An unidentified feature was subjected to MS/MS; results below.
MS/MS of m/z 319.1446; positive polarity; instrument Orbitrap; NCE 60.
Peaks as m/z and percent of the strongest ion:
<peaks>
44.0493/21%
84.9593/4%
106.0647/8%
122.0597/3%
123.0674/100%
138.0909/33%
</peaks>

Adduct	[M+H]+
Precursor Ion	C17H20FN2O3+
Formula	C17H19FN2O3
Smiles	COc1ccc(C)cc1NC(=O)NCCOc1ccc(F)cc1
